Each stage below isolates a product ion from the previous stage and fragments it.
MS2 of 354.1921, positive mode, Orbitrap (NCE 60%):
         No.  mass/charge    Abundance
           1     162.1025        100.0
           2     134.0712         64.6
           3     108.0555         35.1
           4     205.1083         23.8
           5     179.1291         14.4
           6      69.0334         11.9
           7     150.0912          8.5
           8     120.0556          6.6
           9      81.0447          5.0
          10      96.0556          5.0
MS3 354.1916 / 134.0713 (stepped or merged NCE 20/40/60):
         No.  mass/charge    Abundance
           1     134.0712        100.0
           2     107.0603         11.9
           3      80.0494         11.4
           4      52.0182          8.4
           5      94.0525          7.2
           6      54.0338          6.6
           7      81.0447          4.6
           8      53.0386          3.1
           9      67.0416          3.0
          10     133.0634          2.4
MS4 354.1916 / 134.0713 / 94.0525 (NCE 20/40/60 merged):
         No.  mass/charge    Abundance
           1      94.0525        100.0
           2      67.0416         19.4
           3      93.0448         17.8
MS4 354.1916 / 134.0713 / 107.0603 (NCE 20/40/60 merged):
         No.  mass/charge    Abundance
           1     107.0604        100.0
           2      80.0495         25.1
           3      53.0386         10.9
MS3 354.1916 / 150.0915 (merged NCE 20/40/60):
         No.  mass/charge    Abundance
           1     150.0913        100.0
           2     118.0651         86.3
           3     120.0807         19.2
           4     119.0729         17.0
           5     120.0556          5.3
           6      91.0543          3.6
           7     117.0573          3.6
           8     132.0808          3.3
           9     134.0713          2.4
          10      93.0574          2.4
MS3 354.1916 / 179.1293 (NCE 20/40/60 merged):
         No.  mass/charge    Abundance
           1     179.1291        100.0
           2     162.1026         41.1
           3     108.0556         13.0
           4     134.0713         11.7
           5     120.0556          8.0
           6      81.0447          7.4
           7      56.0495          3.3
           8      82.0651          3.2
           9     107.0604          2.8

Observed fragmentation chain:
C19H24N5O2+, minus C12H16N2O2 gives C7H8N3+, minus C2H2N gives C5H6N2+
C19H24N5O2+, minus C12H16N2O2 gives C7H8N3+, minus CHN gives C6H7N2+
C19H24N5O2+, minus C10H12N4O gives C9H12NO+
C19H24N5O2+, minus C10H9NO2 gives C9H15N4+
Adduct	[M+H]+
Formula	C19H23N5O2
Smiles	O=C(NC1CCCN(c2cccnn2)C1)C1CCOC1c1cccnc1
